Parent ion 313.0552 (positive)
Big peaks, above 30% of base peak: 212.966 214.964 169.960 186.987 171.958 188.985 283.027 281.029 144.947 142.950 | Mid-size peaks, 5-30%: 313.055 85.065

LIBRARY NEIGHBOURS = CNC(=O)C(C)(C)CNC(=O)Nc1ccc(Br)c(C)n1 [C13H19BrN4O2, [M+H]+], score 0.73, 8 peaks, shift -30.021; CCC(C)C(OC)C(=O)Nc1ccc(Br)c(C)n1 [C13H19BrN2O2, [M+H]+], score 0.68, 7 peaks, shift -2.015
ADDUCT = [M+H]+
NEUTRAL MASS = 312.0473
FORMULA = C13H17BrN2O2
PRECURSOR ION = C13H18BrN2O2+
FRAGMENTS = 281.029 C12H14BrN2O+; 212.966 C7H6BrN2O+; 186.987 C6H8BrN2+; 169.960 C6H5BrN+; 85.065 C5H9O+
NEUTRAL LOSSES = CH4O (methanol) to 281.029
SMILES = COC1(CC(=O)Nc2ccc(Br)c(C)n2)CCC1
INSTRUMENT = Bruker timsTOF Pro 2
COLLISION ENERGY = stepped 20/40/60 eV
CCS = 162.2
